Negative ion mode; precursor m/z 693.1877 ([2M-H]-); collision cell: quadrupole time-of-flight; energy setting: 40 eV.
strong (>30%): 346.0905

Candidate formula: C15H16F3NO5
Give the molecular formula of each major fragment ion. 346.0905 C15H15F3NO5-
What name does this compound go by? 4-hydroxy-1-[4-(2,2,2-trifluoroethoxy)benzoyl]piperidine-4-carboxylic acid
SMILES: N1(C(=O)c2ccc(OCC(F)(F)F)cc2)CCC(O)(C(=O)O)CC1
